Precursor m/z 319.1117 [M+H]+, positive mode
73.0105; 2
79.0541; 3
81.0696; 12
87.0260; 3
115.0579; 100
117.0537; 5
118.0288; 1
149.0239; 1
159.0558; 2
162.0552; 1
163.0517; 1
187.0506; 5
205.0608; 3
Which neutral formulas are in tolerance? C12H21ClF2O5 (-0.4 ppm), C16H18N2O3S (+1.9 ppm), C14H20F2N2S2 (+2.6 ppm), C15H23ClO3S (-3.8 ppm); 64 CHNOPSFCl formulas within 10 ppm. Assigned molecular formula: C16H18N2O3S. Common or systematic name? (thian-4-yl)methyl 3-(5-methyl-1,3,4-oxadiazol-2-yl)benzoate. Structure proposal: Cc1nnc(-c2cccc(C(=O)OCC3CCSCC3)c2)o1. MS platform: Bruker timsTOF Pro 2. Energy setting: 40 eV. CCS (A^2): 170.3.
